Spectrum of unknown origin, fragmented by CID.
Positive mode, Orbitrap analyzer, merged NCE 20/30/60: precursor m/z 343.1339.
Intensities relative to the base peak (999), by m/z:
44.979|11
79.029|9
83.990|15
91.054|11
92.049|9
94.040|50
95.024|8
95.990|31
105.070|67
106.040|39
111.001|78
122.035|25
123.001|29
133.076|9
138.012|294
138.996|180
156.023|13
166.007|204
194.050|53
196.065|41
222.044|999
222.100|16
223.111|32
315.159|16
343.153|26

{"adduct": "[M+H]+", "neutral_mass": "342.1263", "formula": "C16H18N6OS", "groups": "amide; thioether; benzene ring; pyrimidine", "smiles": "CCn1nnc2c(SCC(=O)NCCc3ccccc3)ncnc21"}
